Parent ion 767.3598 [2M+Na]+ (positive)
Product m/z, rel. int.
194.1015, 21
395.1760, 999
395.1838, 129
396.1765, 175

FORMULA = C21H25FN2O3
RDBE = 10
INSTRUMENT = Bruker timsTOF Pro 2
COLLISION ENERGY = stepped 20/40/60 eV
CCS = 270.6
